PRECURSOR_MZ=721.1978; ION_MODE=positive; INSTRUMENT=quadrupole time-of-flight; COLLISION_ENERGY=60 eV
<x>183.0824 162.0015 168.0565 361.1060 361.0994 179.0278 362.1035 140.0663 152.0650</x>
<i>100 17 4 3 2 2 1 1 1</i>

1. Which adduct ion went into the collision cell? [2M+H]+
2. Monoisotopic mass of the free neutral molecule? 360.0944
3. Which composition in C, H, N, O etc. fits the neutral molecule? C18H17FN2O3S
4. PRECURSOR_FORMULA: C36H35F2N4O6S2+
5. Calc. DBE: 11
6. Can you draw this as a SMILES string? COc1cc(F)c(C(C)NC(=O)c2ccc3ncsc3c2)cc1OC
